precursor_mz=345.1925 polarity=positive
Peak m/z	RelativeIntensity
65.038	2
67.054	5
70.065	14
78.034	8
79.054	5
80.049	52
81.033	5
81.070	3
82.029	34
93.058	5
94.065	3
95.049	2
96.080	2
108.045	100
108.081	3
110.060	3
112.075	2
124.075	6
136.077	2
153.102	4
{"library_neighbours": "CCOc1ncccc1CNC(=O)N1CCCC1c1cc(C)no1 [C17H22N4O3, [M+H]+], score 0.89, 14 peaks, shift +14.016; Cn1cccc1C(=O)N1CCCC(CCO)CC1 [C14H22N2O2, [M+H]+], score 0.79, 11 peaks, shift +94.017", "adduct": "[M+H]+", "formula": "C18H24N4O3", "fragments": "108.045 C6H6NO+, 82.029 C4H4NO+, 80.049 C5H6N+, 78.034 C5H4N+, 70.065 C4H8N+", "smiles": "Cc1cc(C2CCCN2C(=O)NCc2cccnc2OC(C)C)on1", "instrument": "Bruker timsTOF Pro 2", "collision_energy": "60 eV", "ccs": "175.6"}
